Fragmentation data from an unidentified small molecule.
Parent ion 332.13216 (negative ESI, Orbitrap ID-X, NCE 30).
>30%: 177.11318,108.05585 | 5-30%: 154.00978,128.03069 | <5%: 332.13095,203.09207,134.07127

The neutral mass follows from [M-H]- as 332.13216 + 1.0073 = 333.1394 Da.
5 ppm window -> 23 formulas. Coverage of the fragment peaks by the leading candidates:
C10H19N7O6 -0.7 ppm, 86%
C12H24N5O2PS +1.8 ppm, 87%
C16H17F2N5O -2.0 ppm, 100%
C11H20FN7O2S +3.3 ppm, 87%
Assigned: C16H17F2N5O; ppm error -2.0; rings + double bonds 10.
Fragment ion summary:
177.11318 C9H13N4-, loss of C7H3F2NO
128.03069 C6H4F2N-, loss of C10H12N4O
108.05585 C5H6N3-, loss of C11H10F2N2O
Assign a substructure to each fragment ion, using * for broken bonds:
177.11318 *N1CCN(c2ccc(C)nn2)CC1
128.03069 *Nc1cc(F)cc(F)c1
108.05585 *N(*)c1ccc(C)nn1
Conclusion: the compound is c1cc(N2CCN(C(=O)Nc3cc(F)cc(F)c3)CC2)nnc1C, formula C16H17F2N5O.
